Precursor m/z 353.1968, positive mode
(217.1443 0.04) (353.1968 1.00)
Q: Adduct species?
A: [M+H]+
Q: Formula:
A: C20H24N4O2
Q: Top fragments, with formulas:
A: 217.1443 C12H17N4+
Q: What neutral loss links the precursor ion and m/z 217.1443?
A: C8H8O2
Q: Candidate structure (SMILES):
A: c1nc(N2CCCC2)cc(N2CCCC2c2ccc3c(c2)OCCO3)n1
Q: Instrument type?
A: Orbitrap ID-X
Q: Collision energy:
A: 20% (normalized)
